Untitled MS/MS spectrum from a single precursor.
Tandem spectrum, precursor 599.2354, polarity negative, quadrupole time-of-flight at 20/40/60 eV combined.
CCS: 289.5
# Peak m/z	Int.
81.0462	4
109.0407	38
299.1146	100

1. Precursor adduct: [2M-H]-
2. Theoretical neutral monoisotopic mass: 300.1222
3. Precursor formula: C30H31N8O6-
4. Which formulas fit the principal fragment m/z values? 299.1146 C15H15N4O3-; 109.0407 C5H5N2O-; 81.0462 C4H5N2-
5. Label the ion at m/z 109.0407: C5H5N2O-
6. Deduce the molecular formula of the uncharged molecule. C15H16N4O3
7. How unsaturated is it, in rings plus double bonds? 10
8. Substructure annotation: amide, pyridine, pyrimidine
9. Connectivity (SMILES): Cc1cc(C(=O)NC2CCOC2c2cccnc2)nc(O)n1
